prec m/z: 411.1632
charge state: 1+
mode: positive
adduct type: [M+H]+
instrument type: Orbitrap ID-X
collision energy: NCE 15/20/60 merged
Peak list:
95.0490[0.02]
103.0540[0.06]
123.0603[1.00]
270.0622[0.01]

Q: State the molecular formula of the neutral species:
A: C22H20F2N4O2
Q: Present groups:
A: amide; benzene ring; pyrimidine; aryl fluoride
Q: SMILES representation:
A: Cc1cc(CNC(=O)c2cc(C(=O)NCc3ccc(F)c(C)c3)ncn2)ccc1F
